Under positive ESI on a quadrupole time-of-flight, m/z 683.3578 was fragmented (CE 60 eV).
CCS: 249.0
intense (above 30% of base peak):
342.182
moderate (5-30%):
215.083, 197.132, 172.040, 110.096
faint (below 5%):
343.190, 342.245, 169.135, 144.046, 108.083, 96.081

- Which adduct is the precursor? [2M+H]+
- Assigned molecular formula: C19H23N3O3
- Precursor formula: C38H47N6O6+
- Exercise: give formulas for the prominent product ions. 215.083 C12H11N2O2+; 172.040 C10H6NO2+; 110.096 C7H12N+
- What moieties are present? amide; tertiary amine; benzene ring; piperidine; morpholine
- Structure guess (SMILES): CCN1CCC2OCCN(C(=O)c3ocnc3-c3ccccc3)C2C1
- Give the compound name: 5-[(4aS,8aR)-6-ethyl-octahydro-2H-pyrido[4,3-b][1,4]oxazine-4-carbonyl]-4-phenyl-1,3-oxazole
